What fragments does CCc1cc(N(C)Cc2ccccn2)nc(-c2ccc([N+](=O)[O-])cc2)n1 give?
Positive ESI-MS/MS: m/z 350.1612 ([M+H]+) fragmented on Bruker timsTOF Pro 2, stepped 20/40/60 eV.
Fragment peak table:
big peaks (30-100%):
350.162, 304.169
mid-size peaks (5-30%):
93.058, 183.092, 92.050, 212.118
